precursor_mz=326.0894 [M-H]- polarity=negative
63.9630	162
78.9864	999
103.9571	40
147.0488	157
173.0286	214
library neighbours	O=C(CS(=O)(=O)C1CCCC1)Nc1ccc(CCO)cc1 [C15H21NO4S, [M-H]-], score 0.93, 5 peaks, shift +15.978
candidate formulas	C15H21NO3S2 (+1.2 ppm), C8H10F5N9 (-3.8 ppm), C14H24Cl2FNS (-7.3 ppm); 58 CHNOPSFCl formulas within 10 ppm
formula	C15H21NO3S2
smiles	CSCc1ccc(NC(=O)CS(=O)(=O)C2CCCC2)cc1
instrument	Bruker timsTOF Pro 2
collision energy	40 eV
ccs	181.6
